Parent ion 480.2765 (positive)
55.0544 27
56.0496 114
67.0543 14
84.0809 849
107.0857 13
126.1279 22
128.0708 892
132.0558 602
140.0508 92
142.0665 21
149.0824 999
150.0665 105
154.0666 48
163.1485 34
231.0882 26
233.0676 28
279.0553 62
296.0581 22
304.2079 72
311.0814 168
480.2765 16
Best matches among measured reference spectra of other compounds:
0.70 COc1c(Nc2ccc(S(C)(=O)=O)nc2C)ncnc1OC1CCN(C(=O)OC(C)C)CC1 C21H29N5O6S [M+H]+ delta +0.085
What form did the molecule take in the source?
[M+H]+
Neutral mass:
479.2697
Anyone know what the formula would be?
C27H34FN5O2
Class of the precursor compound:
Androstane steroids
Which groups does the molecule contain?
amide; lactam; pyridine; imidazole
2D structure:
CN1C(=O)C(F)=CC2(C)C3CCC4(C)C(C(=O)NCc5nc6ncccc6[nH]5)CCC4C3CCC12
Instrument:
Orbitrap ID-X
Energy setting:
NCE 45
